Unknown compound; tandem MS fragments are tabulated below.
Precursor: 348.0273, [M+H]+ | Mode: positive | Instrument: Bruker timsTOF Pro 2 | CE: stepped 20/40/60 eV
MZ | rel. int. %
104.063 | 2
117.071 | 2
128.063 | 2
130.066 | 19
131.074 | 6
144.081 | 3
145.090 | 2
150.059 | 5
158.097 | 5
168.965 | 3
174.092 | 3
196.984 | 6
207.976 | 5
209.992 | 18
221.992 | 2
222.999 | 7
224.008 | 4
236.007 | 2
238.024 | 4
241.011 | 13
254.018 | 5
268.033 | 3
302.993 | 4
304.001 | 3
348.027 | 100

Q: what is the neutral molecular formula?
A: C13H18BrNO3S
Q: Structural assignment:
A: CS(=O)(=O)CCN1CCOC(c2ccc(Br)cc2)C1
